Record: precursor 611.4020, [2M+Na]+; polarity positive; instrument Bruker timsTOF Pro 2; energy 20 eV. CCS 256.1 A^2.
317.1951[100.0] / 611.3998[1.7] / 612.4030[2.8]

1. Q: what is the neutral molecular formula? C15H26N4O2
